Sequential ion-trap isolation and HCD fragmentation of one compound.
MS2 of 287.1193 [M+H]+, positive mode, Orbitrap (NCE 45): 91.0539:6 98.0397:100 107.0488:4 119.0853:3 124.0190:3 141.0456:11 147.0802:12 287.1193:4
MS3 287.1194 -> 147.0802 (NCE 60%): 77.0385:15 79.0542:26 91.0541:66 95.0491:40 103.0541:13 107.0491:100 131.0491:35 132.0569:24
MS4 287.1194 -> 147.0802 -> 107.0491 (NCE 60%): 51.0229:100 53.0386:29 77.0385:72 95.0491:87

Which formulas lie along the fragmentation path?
C16H16FN2O2+ -(C6H5FN2O)-> C10H11O+ -(C3H4)-> C7H7O+
Determine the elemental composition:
C16H15FN2O2
Write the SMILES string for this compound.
O=C(NC1CCc2ccccc2OC1)c1ccncc1F
